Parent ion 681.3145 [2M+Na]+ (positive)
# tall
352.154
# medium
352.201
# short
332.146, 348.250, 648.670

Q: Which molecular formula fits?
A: C16H24FNO5
Q: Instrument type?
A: Bruker timsTOF Pro 2
Q: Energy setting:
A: 40 eV
Q: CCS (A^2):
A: 237.1
